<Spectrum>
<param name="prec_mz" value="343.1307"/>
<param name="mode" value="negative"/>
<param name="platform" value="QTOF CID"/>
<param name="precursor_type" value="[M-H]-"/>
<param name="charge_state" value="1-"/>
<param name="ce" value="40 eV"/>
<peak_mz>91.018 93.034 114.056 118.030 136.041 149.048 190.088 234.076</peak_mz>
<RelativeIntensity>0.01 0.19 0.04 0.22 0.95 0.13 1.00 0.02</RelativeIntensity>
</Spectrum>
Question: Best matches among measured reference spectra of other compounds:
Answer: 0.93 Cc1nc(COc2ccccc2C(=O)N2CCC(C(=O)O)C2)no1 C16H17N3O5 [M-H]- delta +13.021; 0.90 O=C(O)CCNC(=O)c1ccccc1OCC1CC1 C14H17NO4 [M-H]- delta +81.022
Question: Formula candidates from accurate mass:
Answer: C11H17F5N6O (-1.2 ppm), C14H16F4N6 (+2.1 ppm), C18H20N2O5 (+2.2 ppm), C13H26F2N2O2S2 (-7.0 ppm), C14H21F5N2S (+9.9 ppm); 71 CHNOPSFCl formulas within 10 ppm
Question: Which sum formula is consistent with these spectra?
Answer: C18H20N2O5
Question: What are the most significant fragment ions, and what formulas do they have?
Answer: 190.088 C11H12NO2-; 149.048 C8H7NO2-; 136.041 C7H6NO2-; 118.030 C7H4NO-; 114.056 C5H8NO2-; 93.034 C6H5O-
Question: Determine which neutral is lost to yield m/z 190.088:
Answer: C7H7NO3
Question: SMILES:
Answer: c1(OCc2c(C)noc2C)ccccc1C(=O)N1CCC(C(=O)O)C1
